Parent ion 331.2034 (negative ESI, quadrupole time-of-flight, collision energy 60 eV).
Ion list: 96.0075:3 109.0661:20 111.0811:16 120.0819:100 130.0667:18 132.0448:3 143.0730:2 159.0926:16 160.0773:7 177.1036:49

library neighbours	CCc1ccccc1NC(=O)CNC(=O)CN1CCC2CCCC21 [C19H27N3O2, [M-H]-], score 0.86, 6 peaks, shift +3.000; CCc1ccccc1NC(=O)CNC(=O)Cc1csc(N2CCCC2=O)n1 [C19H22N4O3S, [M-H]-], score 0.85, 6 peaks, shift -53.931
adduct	[M-H]-
formula	C19H28N2O3
precursor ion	C19H27N2O3-
smiles	CCc1ccccc1NC(=O)CNC(=O)COC1CCCCC1C
